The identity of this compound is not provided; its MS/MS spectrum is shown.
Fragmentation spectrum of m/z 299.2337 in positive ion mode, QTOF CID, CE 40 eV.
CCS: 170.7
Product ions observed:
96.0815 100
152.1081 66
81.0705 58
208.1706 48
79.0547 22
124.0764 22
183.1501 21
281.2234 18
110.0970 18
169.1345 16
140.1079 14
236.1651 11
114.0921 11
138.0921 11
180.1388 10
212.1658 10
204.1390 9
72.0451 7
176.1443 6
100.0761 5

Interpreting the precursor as [M+H]+ gives M = 299.2337 - 1.0073, i.e. 298.2264 Da.
Mass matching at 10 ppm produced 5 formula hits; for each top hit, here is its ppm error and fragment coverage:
C16H30N2O3 +2.6 ppm, 95%
C14H27FN6 -5.7 ppm, 54%
C9H27FN8O2 +7.8 ppm, 17%
Flag: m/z 152.1081 has no C14H27FN6-derived formula; C16H30N2O3 gives C9H14NO+.
Most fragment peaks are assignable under C16H30N2O3, so it is kept (+2.6 ppm, RDBE 3).
Which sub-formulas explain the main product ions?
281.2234 C16H29N2O2+, loss of water (H2O)
208.1706 C13H22NO+, loss of C3H9NO2
183.1501 C10H19N2O+, loss of C6H12O2
152.1081 C9H14NO+, loss of C7H17NO2
124.0764 C7H10NO+, loss of C9H21NO2
110.0970 C7H12N+, loss of C9H19NO3
96.0815 C6H10N+, loss of C10H21NO3
81.0705 C6H9+, loss of C10H22N2O3
79.0547 C6H7+, loss of C10H24N2O3
Annotated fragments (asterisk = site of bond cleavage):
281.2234 *C1(CC(=O)N(C)C)CCCN(CC2(COC)CCC2)C1
208.1706 *CC1(*)CCCN(CC2(COC)CCC2)C1
183.1501 *CN1CCCC(*)(CC(=O)N(C)C)C1
81.0705 *CC1(C*)CCC1
Conclusion: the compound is COCC1(CN2CCCC(O)(CC(=O)N(C)C)C2)CCC1, formula C16H30N2O3.
Positional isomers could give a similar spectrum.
